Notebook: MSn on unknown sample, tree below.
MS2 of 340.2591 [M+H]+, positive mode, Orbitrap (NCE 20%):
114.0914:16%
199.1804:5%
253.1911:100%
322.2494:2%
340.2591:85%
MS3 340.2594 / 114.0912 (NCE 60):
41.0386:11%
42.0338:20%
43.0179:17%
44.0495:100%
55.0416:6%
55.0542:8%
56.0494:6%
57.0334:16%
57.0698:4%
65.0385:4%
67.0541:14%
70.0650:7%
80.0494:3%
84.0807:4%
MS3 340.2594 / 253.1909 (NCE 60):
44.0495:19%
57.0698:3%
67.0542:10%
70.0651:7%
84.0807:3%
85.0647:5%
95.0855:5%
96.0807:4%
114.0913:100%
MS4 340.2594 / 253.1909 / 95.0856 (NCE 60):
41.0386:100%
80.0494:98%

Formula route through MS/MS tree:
C18H34N3O3+, minus C12H22N2O2 gives C6H12NO+
C18H34N3O3+, minus C4H9NO gives C14H25N2O2+, minus C7H14N2O2 gives C7H11+
formula	C18H33N3O3
smiles	O=C(CN1CCCC1CO)NCC1(N2CCOCC2)CCCCC1
